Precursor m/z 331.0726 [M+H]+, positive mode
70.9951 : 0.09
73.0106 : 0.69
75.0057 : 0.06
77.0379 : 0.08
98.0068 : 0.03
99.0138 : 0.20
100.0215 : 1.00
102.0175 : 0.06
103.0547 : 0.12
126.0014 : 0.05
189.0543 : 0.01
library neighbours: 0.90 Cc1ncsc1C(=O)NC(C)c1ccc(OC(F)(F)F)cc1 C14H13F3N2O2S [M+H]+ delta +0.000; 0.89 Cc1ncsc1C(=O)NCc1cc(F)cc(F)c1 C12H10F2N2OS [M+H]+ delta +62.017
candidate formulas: C12H7F5N6 (+0.3 ppm), C14H13F3N2O2S (+1.0 ppm), C16H14ClF3O2 (+5.7 ppm); 99 CHNOPSFCl formulas within 10 ppm
formula: C14H13F3N2O2S
fragments: 103.0547 C8H7+; 100.0215 C4H6NS+; 99.0138 C4H5NS+
groups: amide, benzene ring, thiazole, trifluoromethyl
smiles: Cc1ncsc1C(=O)NCCc1ccc(OC(F)(F)F)cc1
name: 4-methyl-N-{2-[4-(trifluoromethoxy)phenyl]ethyl}-1,3-thiazole-5-carboxamide
instrument: Bruker timsTOF Pro 2
collision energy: 60 eV
ccs: 169.1
